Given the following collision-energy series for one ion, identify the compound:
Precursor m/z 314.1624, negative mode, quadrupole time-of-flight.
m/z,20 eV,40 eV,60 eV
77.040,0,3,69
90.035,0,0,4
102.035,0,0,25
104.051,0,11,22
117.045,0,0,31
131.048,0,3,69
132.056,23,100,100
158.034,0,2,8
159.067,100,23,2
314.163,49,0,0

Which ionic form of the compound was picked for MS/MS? [M-H]-. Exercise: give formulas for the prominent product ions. 159.067 C8H7N4-, 77.040 C6H5-. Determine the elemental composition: C16H21N5O2. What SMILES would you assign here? CC1(CNC(=O)Nc2cnn(-c3ccccc3)n2)CCCCO1.
